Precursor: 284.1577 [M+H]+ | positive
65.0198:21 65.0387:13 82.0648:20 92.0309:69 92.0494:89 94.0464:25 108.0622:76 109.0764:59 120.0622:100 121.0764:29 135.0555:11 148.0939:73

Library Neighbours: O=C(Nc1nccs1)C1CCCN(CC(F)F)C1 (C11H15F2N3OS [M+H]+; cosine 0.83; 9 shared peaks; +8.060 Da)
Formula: C14H19F2N3O
Fragments: 148.0939 C7H12F2N+, 121.0764 C7H9N2+, 120.0622 C5H8F2N+, 109.0764 C6H9N2+, 108.0622 C4H8F2N+, 94.0464 C3H6F2N+, 92.0494 C6H6N+, 92.0309 C3H4F2N+
Groups: amide; tertiary amine; pyridine; piperidine
Smiles: Cc1ccc(NC(=O)C2CCCN(CC(F)F)C2)nc1
Instrument: Bruker timsTOF Pro 2
Collision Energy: 60 eV
Ccs: 158.9
